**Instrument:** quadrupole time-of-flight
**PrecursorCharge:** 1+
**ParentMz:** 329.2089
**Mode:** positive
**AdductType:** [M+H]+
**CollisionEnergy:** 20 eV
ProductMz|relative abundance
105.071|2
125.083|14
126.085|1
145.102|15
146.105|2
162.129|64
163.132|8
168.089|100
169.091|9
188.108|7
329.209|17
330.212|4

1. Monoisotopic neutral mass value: 328.2012
2. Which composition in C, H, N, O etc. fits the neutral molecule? C17H24N6O
3. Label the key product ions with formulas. 168.089 C6H10N5O+; 162.129 C11H16N+; 145.102 C11H13+
4. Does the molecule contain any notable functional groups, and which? urea, benzene ring
5. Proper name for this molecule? N-{[5-(dimethylamino)-4H-1,2,4-triazol-3-yl]methyl}-3-ethyl-1,2,3,4-tetrahydroisoquinoline-2-carboxamide
6. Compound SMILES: CCC1Cc2ccccc2CN1C(=O)NCc1nnc(N(C)C)[nH]1
